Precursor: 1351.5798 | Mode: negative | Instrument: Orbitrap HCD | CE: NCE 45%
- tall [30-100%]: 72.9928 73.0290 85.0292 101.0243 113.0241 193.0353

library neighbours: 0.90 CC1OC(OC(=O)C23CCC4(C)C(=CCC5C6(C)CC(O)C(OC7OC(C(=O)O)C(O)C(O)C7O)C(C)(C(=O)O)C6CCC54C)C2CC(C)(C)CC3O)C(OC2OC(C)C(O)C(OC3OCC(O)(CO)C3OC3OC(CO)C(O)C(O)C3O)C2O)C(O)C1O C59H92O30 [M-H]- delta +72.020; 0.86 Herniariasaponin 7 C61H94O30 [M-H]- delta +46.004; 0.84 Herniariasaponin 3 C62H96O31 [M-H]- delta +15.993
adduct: [M-H]-
neutral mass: 1352.5885
formula: C62H96O32
smiles: CC(=O)OC1C(C)OC(OC(=O)C23CCC4(C)C(=CCC5C6(C)CC(O)C(OC7OC(C(=O)O)C(O)C(O)C7O)C(C)(C(=O)O)C6CCC54C)C2CC(C)(C)CC3O)C(OC2OC(C)C(O)C(OC3OC(CO)C(O)C(O)C3O)C2O)C1OC1OC(CO)C(O)C(O)C1O
